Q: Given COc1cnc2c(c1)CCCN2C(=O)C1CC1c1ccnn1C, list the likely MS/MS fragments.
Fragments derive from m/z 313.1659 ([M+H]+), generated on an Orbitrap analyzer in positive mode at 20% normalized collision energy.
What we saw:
m/z	313.1660	295.1554	205.0971	165.1022	149.0709	109.0759
Int.	40	3	100	50	22	12
assignment	C17H21N4O2+	C17H19N4O+	C11H13N2O2+	C9H13N2O+	C8H9N2O+	C6H9N2+
